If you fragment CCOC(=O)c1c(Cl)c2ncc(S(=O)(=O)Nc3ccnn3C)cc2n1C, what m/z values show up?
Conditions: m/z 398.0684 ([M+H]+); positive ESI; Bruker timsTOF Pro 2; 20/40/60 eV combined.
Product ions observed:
mz, Abundance
398.069, 0.85
303.021, 0.50
274.989, 0.21
238.051, 0.75
237.043, 0.05
210.020, 1.00
165.022, 0.06
97.064, 0.05
Ion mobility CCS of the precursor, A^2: 189.8
